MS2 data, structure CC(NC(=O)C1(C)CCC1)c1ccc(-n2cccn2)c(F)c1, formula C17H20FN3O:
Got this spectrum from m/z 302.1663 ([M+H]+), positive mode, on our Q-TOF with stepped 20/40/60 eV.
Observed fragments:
101.039 : 3; 115.055 : 6; 135.059 : 4; 142.065 : 5; 148.056 : 3; 162.072 : 6; 169.077 : 3; 189.084 : 100
